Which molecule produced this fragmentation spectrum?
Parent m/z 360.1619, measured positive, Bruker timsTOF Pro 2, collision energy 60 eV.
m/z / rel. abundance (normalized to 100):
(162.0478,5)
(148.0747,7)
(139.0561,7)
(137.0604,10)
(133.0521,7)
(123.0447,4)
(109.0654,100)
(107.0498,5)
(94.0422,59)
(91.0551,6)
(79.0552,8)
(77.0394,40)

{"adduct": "[M+H]+", "formula": "C20H22FNO4", "smiles": "COc1cccc(C(C(=O)O)N2CCC(c3ccc(OC)c(F)c3)C2)c1"}
